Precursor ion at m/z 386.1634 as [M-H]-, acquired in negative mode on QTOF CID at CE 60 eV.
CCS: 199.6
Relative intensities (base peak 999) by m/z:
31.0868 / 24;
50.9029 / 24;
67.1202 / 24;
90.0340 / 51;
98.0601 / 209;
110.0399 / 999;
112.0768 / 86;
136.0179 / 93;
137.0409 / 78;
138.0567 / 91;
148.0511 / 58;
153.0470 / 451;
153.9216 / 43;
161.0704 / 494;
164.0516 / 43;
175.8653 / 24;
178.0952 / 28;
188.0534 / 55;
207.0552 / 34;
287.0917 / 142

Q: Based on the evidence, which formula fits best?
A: C19H22FN5O3
Q: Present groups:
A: amide; lactam; benzene ring; pyrazole; aryl fluoride
Q: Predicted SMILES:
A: Fc1ccc(NC(=O)C2CCC(=O)N(CC)C2c2cnn(C)c2)cc1C(N)=O
